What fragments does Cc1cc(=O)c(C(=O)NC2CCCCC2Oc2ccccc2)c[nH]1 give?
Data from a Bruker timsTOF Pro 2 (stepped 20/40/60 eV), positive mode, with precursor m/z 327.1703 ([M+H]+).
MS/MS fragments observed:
77.039 = 3% = C6H5+
79.054 = 6% = C6H7+
80.050 = 8% = C5H6N+
81.070 = 15% = C6H9+
92.050 = 9% = C6H6N+
98.097 = 100% = C6H12N+
107.049 = 3% = C7H7O+
108.045 = 6% = C6H6NO+
122.060 = 3% = C7H8NO+
135.056 = 13% = C7H7N2O+
136.040 = 75% = C7H6NO2+
153.067 = 18% = C7H9N2O2+
175.112 = 3% = C12H15O+
215.119 = 5% = C13H15N2O+
233.129 = 46% = C13H17N2O2+
327.171 = 42% = C19H23N2O3+
